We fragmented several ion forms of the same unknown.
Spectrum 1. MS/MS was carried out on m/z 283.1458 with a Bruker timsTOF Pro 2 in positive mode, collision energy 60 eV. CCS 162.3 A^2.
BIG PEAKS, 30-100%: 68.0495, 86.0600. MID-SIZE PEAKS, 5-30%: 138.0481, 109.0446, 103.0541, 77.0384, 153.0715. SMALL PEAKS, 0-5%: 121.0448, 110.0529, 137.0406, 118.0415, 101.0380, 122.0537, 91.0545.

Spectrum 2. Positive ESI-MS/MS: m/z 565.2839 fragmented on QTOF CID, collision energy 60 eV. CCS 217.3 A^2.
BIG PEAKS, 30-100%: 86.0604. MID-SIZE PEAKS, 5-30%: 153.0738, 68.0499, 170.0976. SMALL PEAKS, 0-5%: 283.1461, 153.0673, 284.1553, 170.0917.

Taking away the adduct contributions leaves 282.1385 from 283.1458 as [M+H]+; 282.1383 from 565.2839 as [2M+H]+.
{"formula": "C14H19FN2O3", "fragments": "from the [2M+H]+ precursor, 170.0976 C9H13FNO+; 86.0604 C4H8NO+; 68.0499 C4H6N+", "smiles": "COc1ccc(CCNC(=O)C2CC(O)CN2)cc1F"}
